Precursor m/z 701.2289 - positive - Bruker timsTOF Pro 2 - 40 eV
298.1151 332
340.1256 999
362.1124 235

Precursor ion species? [2M+Na]+
What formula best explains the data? C16H16F3N3O2
